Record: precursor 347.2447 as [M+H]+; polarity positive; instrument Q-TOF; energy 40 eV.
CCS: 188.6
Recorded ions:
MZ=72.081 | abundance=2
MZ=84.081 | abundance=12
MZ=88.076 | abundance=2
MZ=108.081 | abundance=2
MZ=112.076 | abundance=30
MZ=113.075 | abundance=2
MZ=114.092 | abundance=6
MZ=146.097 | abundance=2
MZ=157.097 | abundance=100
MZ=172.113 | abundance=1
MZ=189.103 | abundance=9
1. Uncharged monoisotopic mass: 346.2369
2. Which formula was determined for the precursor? C19H31N4O2+
3. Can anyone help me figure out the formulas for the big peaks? 189.103 C11H13N2O+, 157.097 C7H13N2O2+, 114.092 C6H12NO+, 112.076 C6H10NO+, 84.081 C5H10N+
4. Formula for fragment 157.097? C7H13N2O2+
5. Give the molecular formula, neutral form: C19H30N4O2
6. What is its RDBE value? 7
7. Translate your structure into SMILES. CN1CCOC(CNC(=O)N2CCC(N(C)c3ccccc3)CC2)C1
